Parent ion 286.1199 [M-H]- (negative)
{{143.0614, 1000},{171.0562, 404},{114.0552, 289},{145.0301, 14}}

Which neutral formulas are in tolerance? C15H17N3O3 (+0.6 ppm), C10H20F3N3OS (-2.6 ppm), C8H22FN5OS2 (+7.6 ppm); 29 CHNOPSFCl formulas within 10 ppm. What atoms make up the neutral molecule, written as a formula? C15H17N3O3. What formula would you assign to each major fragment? 171.0562 C10H7N2O-; 143.0614 C9H7N2-; 114.0552 C5H8NO2-. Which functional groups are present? carboxylic acid; amide; benzene ring; pyrrolidine; imidazole. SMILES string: N1(C(=O)CCc2nc3ccccc3[nH]2)CCCC1C(=O)O. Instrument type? Bruker timsTOF Pro 2. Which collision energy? 40 eV. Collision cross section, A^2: 166.9.
